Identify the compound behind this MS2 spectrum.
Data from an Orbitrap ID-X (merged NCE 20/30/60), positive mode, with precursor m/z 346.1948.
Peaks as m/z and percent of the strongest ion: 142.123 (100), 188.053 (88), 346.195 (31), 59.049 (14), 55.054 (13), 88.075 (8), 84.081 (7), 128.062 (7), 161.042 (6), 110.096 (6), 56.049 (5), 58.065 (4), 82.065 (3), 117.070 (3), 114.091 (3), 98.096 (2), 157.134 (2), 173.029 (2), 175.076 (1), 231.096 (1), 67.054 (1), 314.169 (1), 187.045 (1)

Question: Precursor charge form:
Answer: [M+H]+
Question: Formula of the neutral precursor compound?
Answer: C19H27N3OS
Question: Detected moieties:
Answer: methoxy, secondary amine, tertiary amine, benzene ring, piperidine, thiazole
Question: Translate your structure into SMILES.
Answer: COCCN1CCC(NCc2ccc(-c3scnc3C)cc2)CC1
